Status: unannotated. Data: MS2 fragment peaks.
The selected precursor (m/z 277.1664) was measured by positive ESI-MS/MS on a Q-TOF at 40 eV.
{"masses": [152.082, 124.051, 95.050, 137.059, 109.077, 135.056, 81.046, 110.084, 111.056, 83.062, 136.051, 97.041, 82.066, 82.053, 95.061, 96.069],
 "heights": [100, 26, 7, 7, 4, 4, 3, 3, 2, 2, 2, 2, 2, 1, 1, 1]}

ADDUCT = [M+H]+
PRECURSOR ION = C14H21N4O2+
FRAGMENTS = 152.082 C7H10N3O+; 124.051 C5H6N3O+; 95.050 C6H7O+
FORMULA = C14H20N4O2
SMILES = CCc1nn(C)cc1NC(=O)N(C)C(C)c1ccco1
